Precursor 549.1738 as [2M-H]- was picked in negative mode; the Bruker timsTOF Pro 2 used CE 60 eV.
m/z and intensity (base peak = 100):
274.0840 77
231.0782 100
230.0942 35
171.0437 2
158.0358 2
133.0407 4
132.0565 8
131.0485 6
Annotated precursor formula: C26H25N6O8-
Label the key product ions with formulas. 274.0840 C13H12N3O4-, 231.0782 C12H11N2O3-, 230.0942 C12H12N3O2-
Peak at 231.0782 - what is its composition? C12H11N2O3-
From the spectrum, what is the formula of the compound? C13H13N3O4
Structure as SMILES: C(=O)(Nc1cccc(-c2noc(=O)[nH]2)c1)C1CCCO1
